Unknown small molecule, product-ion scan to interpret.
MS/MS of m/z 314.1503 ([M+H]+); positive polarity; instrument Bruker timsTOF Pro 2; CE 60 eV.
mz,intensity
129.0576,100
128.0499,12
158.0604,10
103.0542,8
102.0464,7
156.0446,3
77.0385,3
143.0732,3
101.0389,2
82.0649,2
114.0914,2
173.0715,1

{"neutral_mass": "313.1426", "fragments": "158.0604 C10H8NO+, 129.0576 C9H7N+, 128.0499 C9H6N+", "formula": "C17H19N3O3", "groups": "amide; methoxy; benzene ring; pyridine; pyrrolidine", "smiles": "COCC1(C(N)=O)CCCN1C(=O)c1cccc2cnccc12"}
